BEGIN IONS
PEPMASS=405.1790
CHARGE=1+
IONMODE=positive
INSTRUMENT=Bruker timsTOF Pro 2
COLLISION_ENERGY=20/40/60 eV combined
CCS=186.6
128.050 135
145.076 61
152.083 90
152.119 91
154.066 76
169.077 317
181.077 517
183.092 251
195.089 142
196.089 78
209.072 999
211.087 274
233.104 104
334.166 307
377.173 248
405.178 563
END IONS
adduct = [M+H]+
neutral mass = 404.1709
formula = C20H20N8O2
fragments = 195.089 C8H11N4O2+; 152.083 C7H10N3O+; 128.050 C9H6N+
rdbe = 15
smiles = Cc1c(C(=O)N2CCCC(c3nc(=O)[nH][nH]3)C2)nnn1-c1cccc2cccnc12
